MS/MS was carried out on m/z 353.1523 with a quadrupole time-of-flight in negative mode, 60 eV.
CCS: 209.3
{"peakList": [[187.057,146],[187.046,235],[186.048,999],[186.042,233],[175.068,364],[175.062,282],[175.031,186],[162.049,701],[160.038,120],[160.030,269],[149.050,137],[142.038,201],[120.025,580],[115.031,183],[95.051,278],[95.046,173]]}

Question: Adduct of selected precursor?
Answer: [M-H]-
Question: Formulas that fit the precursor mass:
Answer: C18H19FN6O (-2.4 ppm), C11H24FN6O4P (+4.3 ppm), C10H20F2N8O4 (+5.7 ppm), C16H24FN4O2P (-7.1 ppm); 64 CHNOPSFCl formulas within 10 ppm
Question: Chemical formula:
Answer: C18H19FN6O
Question: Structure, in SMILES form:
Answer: N(c1ncnc2c(F)cccc12)C1CCCN(c2cc(C)nn2C)C1=O
Question: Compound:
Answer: 1-(1,3-dimethyl-1H-pyrazol-5-yl)-3-[(8-fluoroquinazolin-4-yl)amino]piperidin-2-one
